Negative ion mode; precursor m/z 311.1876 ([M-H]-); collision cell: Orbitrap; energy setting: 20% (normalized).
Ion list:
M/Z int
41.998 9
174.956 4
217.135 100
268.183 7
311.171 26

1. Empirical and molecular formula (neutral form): C18H24N4O
2. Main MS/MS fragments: 217.135 C13H17N2O-, 41.998 CNO-
3. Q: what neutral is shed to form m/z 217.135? C5H6N2
4. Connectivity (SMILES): Cc1[nH]ncc1CNC(=O)NC1CCC(c2ccccc2)CC1
